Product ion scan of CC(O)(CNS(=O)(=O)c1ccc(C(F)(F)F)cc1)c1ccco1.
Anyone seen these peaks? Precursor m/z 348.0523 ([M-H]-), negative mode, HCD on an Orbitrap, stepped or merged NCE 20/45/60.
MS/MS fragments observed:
HIGH (>30%):
145.026,208.988,223.999,348.051
MID (5-30%):
160.037,161.021,280.025
